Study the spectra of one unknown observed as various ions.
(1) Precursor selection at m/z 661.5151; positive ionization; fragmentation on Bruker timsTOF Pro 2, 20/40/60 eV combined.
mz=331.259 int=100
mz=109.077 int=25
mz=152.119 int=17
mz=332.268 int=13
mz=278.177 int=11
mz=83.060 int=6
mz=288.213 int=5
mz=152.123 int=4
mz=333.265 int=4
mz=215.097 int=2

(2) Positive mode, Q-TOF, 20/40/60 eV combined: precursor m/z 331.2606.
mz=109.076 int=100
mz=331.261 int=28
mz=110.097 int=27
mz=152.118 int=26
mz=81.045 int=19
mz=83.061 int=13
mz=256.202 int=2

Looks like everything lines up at 330.2539 from 661.5151 as [2M+H]+; 330.2533 from 331.2606 as [M+H]+ neutral.
FORMULA	C18H30N6
FRAGMENTS	from the [M+H]+ precursor, 152.118 C8H14N3+, 110.097 C7H12N+, 109.076 C6H9N2+, 83.061 C4H7N2+, 81.045 C4H5N2+
SMILES	CCn1cc(CN(C)CC2CCCN(C)C2c2cncn2C)cn1
